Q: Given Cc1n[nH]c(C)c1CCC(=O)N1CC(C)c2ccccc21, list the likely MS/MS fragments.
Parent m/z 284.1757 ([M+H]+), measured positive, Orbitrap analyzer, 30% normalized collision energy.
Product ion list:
S (above 30% of base peak)	109.076 [C6H9N2+]	151.087 [C8H11N2O+]
M (5-30%)	134.096 [C9H12N+]	284.176 [C17H22N3O+]
